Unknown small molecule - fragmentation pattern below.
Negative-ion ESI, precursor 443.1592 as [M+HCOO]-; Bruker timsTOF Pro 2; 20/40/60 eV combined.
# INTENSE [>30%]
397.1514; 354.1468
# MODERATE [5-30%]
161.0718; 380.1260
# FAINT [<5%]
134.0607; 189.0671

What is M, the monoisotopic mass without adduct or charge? 398.1590. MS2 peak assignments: 397.1514 C20H21N4O5-; 380.1260 C20H18N3O5-; 354.1468 C19H20N3O4-; 161.0718 C9H9N2O-. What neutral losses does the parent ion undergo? CH2O2 (formic acid from the adduct) to 397.1514. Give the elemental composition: C20H22N4O5. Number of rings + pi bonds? 12. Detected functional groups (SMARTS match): amide; lactam; methoxy; urea; benzene ring. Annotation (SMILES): c1cc(NC(N)=O)cc(C(=O)NC2CCN(c3cc(OC)cc(OC)c3)C2=O)c1.
